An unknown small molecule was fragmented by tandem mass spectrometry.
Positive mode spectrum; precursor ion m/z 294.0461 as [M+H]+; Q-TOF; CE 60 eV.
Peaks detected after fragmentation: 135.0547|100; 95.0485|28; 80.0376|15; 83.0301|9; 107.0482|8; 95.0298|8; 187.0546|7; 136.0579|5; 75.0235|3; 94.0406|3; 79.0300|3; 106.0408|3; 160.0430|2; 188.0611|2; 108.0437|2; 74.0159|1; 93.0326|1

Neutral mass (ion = [M+H]+): 294.0461 - 1.0073 = 293.0388 Da.
Tolerance 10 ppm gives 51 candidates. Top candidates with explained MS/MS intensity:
C11H8FN5O2S +1.9 ppm, 98%
C8H9F2N5O3S -2.0 ppm, 100%
C9H13FN3O3PS -3.8 ppm, 100%
C9H10F2N3O4P +3.8 ppm, 100%
Coverage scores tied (C11H8FN5O2S, C8H9F2N5O3S); formula set to C11H8FN5O2S (+1.9 ppm, RDBE 10).
How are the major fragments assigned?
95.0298 C6H4F+, loss of C5H5N5O2S
75.0235 C6H3+, loss of C5H6FN5O2S
Product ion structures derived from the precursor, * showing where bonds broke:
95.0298 *c1cccc(F)c1
75.0235 *c1cccc(*)c1
Identified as O=S(=O)(Nc1nc2ncccn2n1)c1cccc(F)c1 (molecular formula C11H8FN5O2S).
